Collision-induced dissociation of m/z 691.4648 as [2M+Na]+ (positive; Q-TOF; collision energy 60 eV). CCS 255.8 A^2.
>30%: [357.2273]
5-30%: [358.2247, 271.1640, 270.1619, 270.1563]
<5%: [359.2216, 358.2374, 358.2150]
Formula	C18H30N4O2
Precursor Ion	C36H60N8NaO4+
Groups	amide; alcohol; tertiary amine; piperidine; pyrazole
Smiles	CN(C)C(=O)CC1(O)CCCN(Cc2ccn(C3CCCC3)n2)C1
